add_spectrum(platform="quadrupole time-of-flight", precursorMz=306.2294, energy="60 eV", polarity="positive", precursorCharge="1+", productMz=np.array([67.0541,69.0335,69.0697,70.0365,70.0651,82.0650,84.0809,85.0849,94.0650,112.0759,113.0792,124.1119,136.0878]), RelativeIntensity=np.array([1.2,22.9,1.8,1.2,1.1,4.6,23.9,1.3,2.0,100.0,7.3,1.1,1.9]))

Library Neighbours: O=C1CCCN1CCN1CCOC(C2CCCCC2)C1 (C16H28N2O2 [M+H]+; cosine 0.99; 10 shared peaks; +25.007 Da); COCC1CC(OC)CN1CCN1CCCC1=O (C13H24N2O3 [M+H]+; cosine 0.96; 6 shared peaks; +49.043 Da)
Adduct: [M+H]+
Candidate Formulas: C16H27N5O (+1.8 ppm), C14H32N3O2P (-3.6 ppm), C15H31NO5 (+6.2 ppm), C13H31N5OS (-9.2 ppm); 7 CHNOPSFCl formulas within 10 ppm
Formula: C16H27N5O
Fragments: 112.0759 C6H10NO+; 84.0809 C5H10N+; 82.0650 C5H8N+; 69.0335 C4H5O+
Groups: lactam, tertiary amine, piperidine
Smiles: Cc1nc(C)n(CC2CCCN(CCN3CCCC3=O)C2)n1
Name: 1-(2-{3-[(3,5-dimethyl-1H-1,2,4-triazol-1-yl)methyl]piperidin-1-yl}ethyl)pyrrolidin-2-one
